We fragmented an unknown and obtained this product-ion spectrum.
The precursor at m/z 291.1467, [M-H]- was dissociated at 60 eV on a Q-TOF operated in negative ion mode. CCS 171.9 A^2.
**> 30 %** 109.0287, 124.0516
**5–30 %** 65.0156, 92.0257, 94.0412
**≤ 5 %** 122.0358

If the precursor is [M-H]-, then M = 291.1467 + 1.0073 = 292.1540 Da.
Mass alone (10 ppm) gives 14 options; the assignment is C14H20N4O3, error +1.5 ppm, RDBE 7.
Which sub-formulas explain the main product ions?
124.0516 C5H6N3O-, loss of C9H13NO2
109.0287 C6H5O2-, loss of C8H14N4O
94.0412 C4H4N3-, loss of C10H15NO3
92.0257 C4H2N3-, loss of C10H17NO3
65.0156 C3HN2-, loss of C11H18N2O3
Bond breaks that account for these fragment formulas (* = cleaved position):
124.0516 *Nc1ccnc(OC)n1
94.0412 *Nc1ccnc(*)n1
92.0257 *Nc1ccnc(*)n1
These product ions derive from COc1nccc(NC(=O)NC2CCOC(C3CC3)C2)n1, molecular formula C14H20N4O3.
FYI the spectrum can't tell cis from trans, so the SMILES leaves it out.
